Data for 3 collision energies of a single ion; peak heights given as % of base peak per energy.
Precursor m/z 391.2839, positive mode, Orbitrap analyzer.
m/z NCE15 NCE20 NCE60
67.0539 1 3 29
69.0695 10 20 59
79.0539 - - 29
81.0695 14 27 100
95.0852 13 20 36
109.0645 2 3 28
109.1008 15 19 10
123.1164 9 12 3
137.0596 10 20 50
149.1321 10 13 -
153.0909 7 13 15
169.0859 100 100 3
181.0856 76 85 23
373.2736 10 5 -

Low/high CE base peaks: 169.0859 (C9H13O3+) / 81.0695 (C6H9+).
How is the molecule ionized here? [M+H]+
Write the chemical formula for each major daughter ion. 181.0856 C10H13O3+, 169.0859 C9H13O3+, 153.0909 C9H13O2+, 149.1321 C11H17+, 137.0596 C8H9O2+, 123.1164 C9H15+, 109.1008 C8H13+, 109.0645 C7H9O+
Which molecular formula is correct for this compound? C24H38O4
To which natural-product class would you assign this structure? Terpenoids / Meroterpenoids
Substance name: antroquinonol
Report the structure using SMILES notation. CC1C(=O)C(OC)=C(OC)C(O)C1CC=C(C)CCC=C(C)CCC=C(C)C
Source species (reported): Taiwanofungus camphoratus
